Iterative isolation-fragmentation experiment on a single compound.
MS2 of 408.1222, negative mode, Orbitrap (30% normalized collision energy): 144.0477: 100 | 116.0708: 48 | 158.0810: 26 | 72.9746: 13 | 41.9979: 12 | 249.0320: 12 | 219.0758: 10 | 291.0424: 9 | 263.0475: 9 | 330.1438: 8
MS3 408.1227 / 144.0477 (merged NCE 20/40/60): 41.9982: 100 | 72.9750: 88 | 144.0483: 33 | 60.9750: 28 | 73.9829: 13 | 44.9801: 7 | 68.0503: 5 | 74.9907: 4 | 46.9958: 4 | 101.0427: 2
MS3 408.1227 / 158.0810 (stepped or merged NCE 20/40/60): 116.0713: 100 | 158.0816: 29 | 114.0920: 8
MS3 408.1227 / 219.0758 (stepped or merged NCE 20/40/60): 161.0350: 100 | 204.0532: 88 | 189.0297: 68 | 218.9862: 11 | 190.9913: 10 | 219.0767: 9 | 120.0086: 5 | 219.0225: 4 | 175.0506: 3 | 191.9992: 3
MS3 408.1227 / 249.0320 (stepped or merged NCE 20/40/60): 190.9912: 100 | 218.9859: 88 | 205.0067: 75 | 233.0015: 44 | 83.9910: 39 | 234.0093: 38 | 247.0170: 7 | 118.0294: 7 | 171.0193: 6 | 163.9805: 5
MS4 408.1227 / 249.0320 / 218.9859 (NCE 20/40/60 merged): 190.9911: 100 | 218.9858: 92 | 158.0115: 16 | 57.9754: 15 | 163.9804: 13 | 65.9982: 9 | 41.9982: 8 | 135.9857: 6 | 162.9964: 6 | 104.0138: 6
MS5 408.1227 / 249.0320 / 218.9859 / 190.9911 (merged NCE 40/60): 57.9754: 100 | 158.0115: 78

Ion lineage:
C18H22N3O6S-, minus C7H11NO3S gives C11H11N2O3-
Q: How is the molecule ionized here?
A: [M-H]-
Q: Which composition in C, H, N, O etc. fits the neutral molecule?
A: C18H23N3O6S
Q: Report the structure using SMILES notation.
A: COc1cc2[nH]c(CSCC(=O)NC(C(=O)O)C(C)C)nc(=O)c2cc1OC
Q: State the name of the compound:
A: rac-(2S)-2-[[2-[(6,7-dimethoxy-4-oxo-3H-quinazolin-2-yl)methylsulfanyl]acetyl]amino]-3-methyl-butanoic acid
